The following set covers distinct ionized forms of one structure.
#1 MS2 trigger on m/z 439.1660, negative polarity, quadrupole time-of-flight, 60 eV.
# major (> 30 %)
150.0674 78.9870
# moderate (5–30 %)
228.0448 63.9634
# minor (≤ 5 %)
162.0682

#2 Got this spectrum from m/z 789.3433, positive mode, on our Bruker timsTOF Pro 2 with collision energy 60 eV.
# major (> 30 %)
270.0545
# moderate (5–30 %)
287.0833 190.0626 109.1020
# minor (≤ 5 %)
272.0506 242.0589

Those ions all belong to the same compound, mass 394.1678 from 439.1660 as [M+HCOO]-; 394.1680 from 789.3433 as [2M+H]+.
1. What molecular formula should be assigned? C18H26N4O4S
2. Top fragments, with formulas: from the [2M+H]+ precursor, 270.0545 C10H12N3O4S+; 242.0589 C9H12N3O3S+; 190.0626 C9H8N3O2+; 109.1020 C8H13+
3. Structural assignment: CS(=O)(=O)N1CCc2c(ncn(CC(=O)NCCC3=CCCCC3)c2=O)C1
